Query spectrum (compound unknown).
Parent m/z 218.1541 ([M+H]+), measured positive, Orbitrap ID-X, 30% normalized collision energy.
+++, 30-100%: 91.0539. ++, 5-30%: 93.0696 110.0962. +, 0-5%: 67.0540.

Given [M+H]+, one obtains M = 218.1541 - 1.0073 = 217.1468 Da.
2 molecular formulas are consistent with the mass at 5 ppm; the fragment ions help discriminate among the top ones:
C14H19NO +0.7 ppm, 100%
C11H20FNO2 -4.5 ppm, 10%
Consensus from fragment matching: C14H19NO (+0.7 ppm error, RDBE 6).
How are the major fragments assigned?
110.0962 C7H12N+, loss of C7H8O
93.0696 C7H9+, loss of C7H11NO
91.0539 C7H7+, loss of C7H13NO; benzyl/tropylium
67.0540 C5H7+, loss of C9H13NO
Fragment-to-structure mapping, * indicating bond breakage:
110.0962 *C1C(N)C2CCCC12
93.0696 *Cc1ccccc1
91.0539 *Cc1ccccc1
67.0540 *C1CCCC1*
These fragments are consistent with 7-(benzyloxy)bicyclo[3.2.0]heptan-6-amine, C14H19NO (NC1C2CCCC2C1OCc1ccccc1).
